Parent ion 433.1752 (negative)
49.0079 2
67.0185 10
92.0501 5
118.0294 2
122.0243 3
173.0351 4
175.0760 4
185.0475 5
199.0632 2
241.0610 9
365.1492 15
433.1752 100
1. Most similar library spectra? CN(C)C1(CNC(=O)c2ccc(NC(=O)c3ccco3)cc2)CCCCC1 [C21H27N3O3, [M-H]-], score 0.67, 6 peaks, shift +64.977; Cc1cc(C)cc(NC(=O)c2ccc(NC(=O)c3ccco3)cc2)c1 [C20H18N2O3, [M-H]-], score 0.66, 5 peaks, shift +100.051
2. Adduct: [M-H]-
3. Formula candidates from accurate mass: C18H29ClF2N6S (-1.4 ppm), C11H29ClFN10O3P (-2.2 ppm), C25H26N2O5 (-3.9 ppm); 90 CHNOPSFCl formulas within 5 ppm
4. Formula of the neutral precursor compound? C25H26N2O5
5. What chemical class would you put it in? Benzene and substituted derivatives / Anilides
6. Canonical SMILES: COc1ccc(C2(CNC(=O)c3ccc(NC(=O)c4ccco4)cc3)CCOCC2)cc1
7. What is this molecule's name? JW 55
8. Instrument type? Orbitrap ID-X
9. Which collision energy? NCE 20/45/60 merged
